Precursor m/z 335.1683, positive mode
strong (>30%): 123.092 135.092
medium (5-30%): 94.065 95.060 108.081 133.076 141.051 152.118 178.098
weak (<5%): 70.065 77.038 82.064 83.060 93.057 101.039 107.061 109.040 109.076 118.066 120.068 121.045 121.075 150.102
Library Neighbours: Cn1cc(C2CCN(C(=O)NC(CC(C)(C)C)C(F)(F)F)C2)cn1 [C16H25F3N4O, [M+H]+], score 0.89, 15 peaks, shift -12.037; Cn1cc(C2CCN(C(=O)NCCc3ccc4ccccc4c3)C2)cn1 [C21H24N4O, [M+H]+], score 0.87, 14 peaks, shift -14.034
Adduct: [M+H]+
Formula: C17H20F2N4O
Fragments: 135.092 C8H11N2+, 123.092 C7H11N2+, 95.060 C5H7N2+
Smiles: Cn1cc(C2CCN(C(=O)NCCc3ccc(F)c(F)c3)C2)cn1
Name: N-[2-(3,4-difluorophenyl)ethyl]-3-(1-methyl-1H-pyrazol-4-yl)pyrrolidine-1-carboxamide
Instrument: Bruker timsTOF Pro 2
Collision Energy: 40 eV
Ccs: 166.5
